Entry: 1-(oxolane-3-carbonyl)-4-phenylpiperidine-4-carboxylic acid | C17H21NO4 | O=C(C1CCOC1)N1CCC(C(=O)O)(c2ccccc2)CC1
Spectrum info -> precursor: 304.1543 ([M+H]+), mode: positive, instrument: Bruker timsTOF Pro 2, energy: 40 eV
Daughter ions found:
258.149 / 7 | 218.119 / 5 | 206.119 / 38 | 188.108 / 4 | 160.113 / 100 | 158.097 / 4 | 143.086 / 23 | 131.086 / 8 | 117.070 / 4 | 99.045 / 13 | 91.055 / 6
CCS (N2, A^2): 171.1
